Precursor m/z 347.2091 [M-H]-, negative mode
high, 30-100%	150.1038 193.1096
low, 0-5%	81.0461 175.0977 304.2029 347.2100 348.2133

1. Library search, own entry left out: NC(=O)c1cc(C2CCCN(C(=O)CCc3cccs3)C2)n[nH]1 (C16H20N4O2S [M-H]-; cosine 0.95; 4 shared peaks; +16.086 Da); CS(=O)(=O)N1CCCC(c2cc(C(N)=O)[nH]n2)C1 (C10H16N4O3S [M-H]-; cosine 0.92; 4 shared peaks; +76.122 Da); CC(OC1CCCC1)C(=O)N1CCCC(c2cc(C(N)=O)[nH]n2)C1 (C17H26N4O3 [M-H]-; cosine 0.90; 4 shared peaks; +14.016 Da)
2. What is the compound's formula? C18H28N4O3
3. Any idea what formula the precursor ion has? C18H27N4O3-
4. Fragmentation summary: 193.1096 C9H13N4O-, 150.1038 C8H12N3-
5. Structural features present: amide, piperidine, pyrazole
6. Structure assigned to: 3-(1-{2-[(3-methylcyclohexyl)oxy]acetyl}piperidin-3-yl)-1H-pyrazole-5-carboxamide
7. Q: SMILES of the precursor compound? C1(c2cc(C(N)=O)[nH]n2)CCCN(C(=O)COC2CCCC(C)C2)C1
8. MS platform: Bruker timsTOF Pro 2
9. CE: 40 eV
10. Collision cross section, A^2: 186.0
